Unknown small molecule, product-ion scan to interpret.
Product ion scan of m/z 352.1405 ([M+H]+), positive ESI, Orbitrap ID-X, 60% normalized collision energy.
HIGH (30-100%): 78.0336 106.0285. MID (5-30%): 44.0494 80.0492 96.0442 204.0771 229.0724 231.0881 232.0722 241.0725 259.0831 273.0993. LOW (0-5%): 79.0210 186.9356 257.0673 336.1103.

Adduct [M+H]+ -> M = 352.1405 - 1.0073 = 351.1332 Da
32 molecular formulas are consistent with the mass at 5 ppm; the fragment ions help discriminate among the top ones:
C18H17N5O3 +0.2 ppm, 97%
C10H19ClFN9O2 -0.6 ppm, 97%
C13H20F3N5OS -2.4 ppm, 99%
C16H22N3O4P -4.5 ppm, 97%
Candidate C18H17N5O3 preferred (+0.2 ppm, RDBE 13); candidates such as C13H20F3N5OS achieve the same coverage only with more heteroatom kinds.
Assigned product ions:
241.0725 C12H9N4O2+, loss of C6H9NO
232.0722 C11H10N3O3+, loss of C7H8N2
231.0881 C11H11N4O2+, loss of C7H7NO
229.0724 C11H9N4O2+, loss of C7H9NO
204.0771 C10H10N3O2+, loss of C8H8N2O
106.0285 C6H4NO+, loss of C12H14N4O2
80.0492 C5H6N+, loss of C13H12N4O3
78.0336 C5H4N+, loss of C13H14N4O3
44.0494 C2H6N+, loss of C16H12N4O3
The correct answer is PIK-90, C18H17N5O3, SMILES COc1ccc2c3n(c(=NC(=O)c4cccnc4)nc2c1OC)CCN3.
